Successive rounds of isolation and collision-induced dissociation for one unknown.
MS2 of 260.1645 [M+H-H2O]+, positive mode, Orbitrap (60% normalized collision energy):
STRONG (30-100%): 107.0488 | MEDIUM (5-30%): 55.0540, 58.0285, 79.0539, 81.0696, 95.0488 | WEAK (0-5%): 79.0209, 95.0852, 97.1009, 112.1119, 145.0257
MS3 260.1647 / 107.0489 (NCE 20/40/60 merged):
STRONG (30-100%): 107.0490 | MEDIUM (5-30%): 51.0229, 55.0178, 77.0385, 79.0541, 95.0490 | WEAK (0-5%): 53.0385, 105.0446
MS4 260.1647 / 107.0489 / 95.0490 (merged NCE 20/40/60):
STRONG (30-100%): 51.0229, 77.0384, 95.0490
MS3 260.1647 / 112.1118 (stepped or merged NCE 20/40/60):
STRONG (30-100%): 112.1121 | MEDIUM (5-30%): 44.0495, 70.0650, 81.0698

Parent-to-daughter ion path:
C16H22NO2+, minus C9H15NO gives C7H7O+, minus C gives C6H7O+
C16H22NO2+, minus C9H8O2 gives C7H14N+
Q: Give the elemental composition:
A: C16H23NO3
Q: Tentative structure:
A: CN(Cc1ccc(O)cc1)C(=O)CC1(O)CCCCC1
